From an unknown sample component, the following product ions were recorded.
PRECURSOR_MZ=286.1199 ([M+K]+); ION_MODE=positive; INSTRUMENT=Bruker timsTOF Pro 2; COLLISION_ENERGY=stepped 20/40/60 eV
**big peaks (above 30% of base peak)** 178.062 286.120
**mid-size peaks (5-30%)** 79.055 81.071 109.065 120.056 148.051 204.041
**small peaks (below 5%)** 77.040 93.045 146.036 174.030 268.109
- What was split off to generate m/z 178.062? C7H8O
- From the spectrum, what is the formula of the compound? C15H21NO2
- Does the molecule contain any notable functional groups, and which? carboxylic acid; tertiary amine; benzene ring; piperidine
- Structure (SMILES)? CC1(c2ccccc2)CCCN(CCC(=O)O)C1
